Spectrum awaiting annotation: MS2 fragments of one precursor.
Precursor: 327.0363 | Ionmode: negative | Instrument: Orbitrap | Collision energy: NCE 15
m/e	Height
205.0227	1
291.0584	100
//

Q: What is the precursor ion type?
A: [M+Cl]-
Q: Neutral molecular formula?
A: C11H11F3N2O4
Q: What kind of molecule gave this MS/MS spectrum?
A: Benzene and substituted derivatives / Trifluoromethylbenzenes
Q: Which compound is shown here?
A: Hydroxyflutamide
Q: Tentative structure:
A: N(C(=O)C(C)(C)O)c1ccc([N+](=O)[O-])c(C(F)(F)F)c1
